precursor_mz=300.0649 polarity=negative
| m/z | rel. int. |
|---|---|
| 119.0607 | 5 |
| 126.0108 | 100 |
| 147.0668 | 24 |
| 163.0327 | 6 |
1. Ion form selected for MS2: [M-H]-
2. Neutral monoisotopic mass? 301.0730
3. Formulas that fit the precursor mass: C9H12ClF4N5 (+1.5 ppm), C9H17F2N3O2S2 (-2.8 ppm), C14H12ClN5O (-2.9 ppm), C7H8F5N7O (+3.7 ppm); 28 CHNOPSFCl formulas within 5 ppm
4. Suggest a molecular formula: C14H12ClN5O
5. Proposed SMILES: Cn1nnc2cc(NC(=O)Nc3ccc(Cl)cc3)ccc21
6. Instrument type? Orbitrap ID-X
7. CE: NCE 20
